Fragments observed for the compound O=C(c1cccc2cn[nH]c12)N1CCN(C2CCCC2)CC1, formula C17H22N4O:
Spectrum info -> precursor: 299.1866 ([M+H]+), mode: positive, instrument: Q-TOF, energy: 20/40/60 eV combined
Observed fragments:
[
145.040,100
299.187,77
117.046,29
90.035,22
188.083,5
155.155,4
214.098,3
]
